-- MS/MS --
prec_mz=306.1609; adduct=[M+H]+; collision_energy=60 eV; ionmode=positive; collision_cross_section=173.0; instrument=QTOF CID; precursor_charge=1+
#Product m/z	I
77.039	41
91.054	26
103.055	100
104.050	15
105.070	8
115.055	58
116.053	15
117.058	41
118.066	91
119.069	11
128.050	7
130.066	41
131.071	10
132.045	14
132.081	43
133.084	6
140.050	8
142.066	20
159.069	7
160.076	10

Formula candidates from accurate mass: C19H19N3O (+2.7 ppm), C17H24NO2P (-2.8 ppm), C12H16FN9 (+7.7 ppm), C16H23N3OS (-8.4 ppm); 22 CHNOPSFCl formulas within 10 ppm. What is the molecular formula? C19H19N3O. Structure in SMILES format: CC(NCC1CC(=O)Nc2ccccc21)c1cccc(C#N)c1.
